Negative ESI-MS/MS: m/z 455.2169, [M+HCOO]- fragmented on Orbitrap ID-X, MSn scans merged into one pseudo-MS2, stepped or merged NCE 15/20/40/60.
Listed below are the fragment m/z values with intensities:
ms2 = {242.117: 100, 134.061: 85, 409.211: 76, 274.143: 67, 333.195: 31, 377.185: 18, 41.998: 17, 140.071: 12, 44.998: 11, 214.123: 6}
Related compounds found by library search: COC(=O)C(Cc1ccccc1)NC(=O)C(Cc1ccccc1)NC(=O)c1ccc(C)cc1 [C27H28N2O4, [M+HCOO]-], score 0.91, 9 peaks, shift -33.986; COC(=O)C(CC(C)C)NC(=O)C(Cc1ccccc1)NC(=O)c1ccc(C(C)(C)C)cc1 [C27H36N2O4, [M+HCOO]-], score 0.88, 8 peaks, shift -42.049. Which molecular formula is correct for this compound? C24H30N2O4. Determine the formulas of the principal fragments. 409.211 C24H29N2O4-; 333.195 C22H25N2O-; 274.143 C16H20NO3-; 242.117 C15H16NO2-; 134.061 C8H8NO-. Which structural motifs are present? ester, amide, methoxy, benzene ring. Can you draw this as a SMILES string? C(=O)(NC(Cc1ccccc1)C(=O)NC(CC(C)C)C(=O)OC)c1ccc(C)cc1.
